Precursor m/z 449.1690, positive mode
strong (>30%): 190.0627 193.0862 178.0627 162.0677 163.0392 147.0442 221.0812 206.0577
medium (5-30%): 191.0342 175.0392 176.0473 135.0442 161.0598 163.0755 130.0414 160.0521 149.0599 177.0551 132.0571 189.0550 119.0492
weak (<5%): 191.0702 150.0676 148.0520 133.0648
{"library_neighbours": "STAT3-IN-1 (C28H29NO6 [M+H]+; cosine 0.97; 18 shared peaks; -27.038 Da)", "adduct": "[M+H]+", "candidate_formulas": "C12H26ClF5N6O4 (-1.6 ppm), C23H23F3N2O4 (+1.6 ppm), C18H29F4O6P (-4.6 ppm); 122 CHNOPSFCl formulas within 5 ppm", "formula": "C23H23F3N2O4", "smiles": "COc1cc(C=CC(=O)NCCn2c(C(F)(F)F)cc3ccccc32)cc(OC)c1OC", "name": "TG6-10-1", "instrument": "Orbitrap ID-X", "collision_energy": "NCE 60"}
